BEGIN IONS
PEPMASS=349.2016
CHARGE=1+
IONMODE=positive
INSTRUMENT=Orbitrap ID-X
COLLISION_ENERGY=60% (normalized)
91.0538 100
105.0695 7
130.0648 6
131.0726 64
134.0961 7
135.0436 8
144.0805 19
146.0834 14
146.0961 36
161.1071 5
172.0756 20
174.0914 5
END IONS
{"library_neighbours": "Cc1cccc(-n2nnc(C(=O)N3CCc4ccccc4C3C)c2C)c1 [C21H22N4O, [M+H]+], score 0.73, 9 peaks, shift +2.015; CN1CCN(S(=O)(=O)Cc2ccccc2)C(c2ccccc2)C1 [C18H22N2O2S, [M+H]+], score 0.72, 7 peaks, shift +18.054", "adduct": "[M+H]+", "neutral_mass": "348.1950", "formula": "C21H24N4O", "smiles": "Cc1ccc(-n2cc(C(=O)NC(C)CCc3ccccc3)nn2)cc1C"}
